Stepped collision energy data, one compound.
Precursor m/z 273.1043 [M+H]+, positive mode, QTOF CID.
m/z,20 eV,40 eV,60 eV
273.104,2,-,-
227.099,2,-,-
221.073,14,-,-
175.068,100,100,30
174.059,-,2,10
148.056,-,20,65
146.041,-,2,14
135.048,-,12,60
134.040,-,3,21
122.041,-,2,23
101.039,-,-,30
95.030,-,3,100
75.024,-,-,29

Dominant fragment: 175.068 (C10H8FN2+) at low energy, 95.030 (C6H4F+) at high energy.
Formula: C15H13FN2O2
Smiles: O(C(=O)Cc1ccn(-c2ccc(F)cc2)n1)C(C)C#C
